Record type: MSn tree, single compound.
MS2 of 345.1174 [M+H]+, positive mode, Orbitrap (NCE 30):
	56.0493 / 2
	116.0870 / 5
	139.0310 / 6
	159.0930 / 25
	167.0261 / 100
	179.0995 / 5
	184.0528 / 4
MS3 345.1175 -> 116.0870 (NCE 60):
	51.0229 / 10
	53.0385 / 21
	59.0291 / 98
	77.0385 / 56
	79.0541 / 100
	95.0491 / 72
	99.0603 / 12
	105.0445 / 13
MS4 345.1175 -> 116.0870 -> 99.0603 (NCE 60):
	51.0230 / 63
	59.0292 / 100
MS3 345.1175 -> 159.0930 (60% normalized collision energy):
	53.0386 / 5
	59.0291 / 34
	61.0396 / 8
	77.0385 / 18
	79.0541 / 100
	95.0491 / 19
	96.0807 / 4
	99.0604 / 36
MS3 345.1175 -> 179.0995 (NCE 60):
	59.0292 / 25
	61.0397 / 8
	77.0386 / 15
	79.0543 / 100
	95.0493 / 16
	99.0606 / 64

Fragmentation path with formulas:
C16H20ClF2N2O2+ -(C10H9ClFNO2)-> C6H11FN+ -(H3N)-> C6H8F+
C16H20ClF2N2O2+ -(C9H8ClFO)-> C7H12FN2O+
1. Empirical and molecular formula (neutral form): C16H19ClF2N2O2
2. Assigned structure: O=C(NC1CCC(F)(F)CC1)NC1CCOc2c(Cl)cccc21
